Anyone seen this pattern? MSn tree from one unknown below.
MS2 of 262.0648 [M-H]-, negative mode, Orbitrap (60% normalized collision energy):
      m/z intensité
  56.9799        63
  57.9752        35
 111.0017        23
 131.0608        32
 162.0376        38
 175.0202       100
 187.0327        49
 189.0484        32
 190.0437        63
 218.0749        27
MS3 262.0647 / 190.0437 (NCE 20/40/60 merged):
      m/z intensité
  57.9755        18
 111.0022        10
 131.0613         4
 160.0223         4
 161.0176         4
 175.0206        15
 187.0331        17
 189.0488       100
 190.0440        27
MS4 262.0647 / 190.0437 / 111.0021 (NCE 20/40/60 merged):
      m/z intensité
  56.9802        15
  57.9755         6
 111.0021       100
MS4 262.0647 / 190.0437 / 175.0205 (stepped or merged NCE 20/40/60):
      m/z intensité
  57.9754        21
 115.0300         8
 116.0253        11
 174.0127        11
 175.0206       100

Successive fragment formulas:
C12H12N3O2S-, minus C3H4O2 gives C9H8N3S-, minus CH3 gives C8H5N3S-
1. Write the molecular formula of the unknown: C12H13N3O2S
2. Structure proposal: O=C(O)CNc1ncnc2sc3c(c12)CCCC3
